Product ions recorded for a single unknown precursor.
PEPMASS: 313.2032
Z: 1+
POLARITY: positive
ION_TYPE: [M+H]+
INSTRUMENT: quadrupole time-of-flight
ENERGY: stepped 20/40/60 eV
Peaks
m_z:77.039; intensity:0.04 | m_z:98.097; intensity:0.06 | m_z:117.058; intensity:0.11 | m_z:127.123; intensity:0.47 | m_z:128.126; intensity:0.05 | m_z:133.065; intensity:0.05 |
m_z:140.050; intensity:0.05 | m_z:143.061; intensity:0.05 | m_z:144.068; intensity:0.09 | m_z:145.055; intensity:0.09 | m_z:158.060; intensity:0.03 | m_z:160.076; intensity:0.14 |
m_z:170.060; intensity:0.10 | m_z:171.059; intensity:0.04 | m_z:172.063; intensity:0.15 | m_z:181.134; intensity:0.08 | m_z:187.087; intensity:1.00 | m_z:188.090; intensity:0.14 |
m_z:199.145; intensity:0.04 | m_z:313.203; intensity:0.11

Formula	C18H24N4O
Smiles	C1CC1N1CCN(Cc2c[nH]nc2-c2ccc(OC)cc2)CC1
